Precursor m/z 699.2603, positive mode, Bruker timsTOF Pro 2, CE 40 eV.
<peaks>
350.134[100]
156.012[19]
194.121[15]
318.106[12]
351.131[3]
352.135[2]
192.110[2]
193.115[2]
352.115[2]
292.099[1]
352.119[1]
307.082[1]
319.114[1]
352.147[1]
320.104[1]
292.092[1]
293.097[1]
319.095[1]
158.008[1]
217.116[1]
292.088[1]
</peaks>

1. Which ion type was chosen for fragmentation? [2M+H]+
2. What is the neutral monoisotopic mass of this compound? 349.1260
3. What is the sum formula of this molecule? C17H20FN3O2S
4. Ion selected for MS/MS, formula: C34H41F2N6O4S2+
5. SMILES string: CCCN1CCN(C(=O)c2csc(COC)n2)c2cc(F)ccc21
